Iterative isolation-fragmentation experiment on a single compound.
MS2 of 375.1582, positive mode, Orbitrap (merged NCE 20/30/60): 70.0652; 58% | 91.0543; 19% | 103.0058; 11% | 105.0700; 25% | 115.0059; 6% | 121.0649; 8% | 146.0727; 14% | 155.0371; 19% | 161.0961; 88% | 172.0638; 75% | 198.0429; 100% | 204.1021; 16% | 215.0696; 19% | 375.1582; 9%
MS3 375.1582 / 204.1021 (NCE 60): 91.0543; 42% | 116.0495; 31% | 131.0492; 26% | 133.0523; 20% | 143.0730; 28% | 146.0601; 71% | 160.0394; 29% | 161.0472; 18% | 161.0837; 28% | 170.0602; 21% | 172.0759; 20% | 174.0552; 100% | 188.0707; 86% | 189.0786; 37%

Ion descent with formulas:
C19H24ClN4O2+, minus C7H10ClN3 gives C12H14NO2+
1. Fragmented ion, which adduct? [M+H]+
2. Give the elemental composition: C19H23ClN4O2
3. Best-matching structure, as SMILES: COc1ccccc1C1(CNC(=O)N2CCC(n3cc(Cl)cn3)C2)CC1
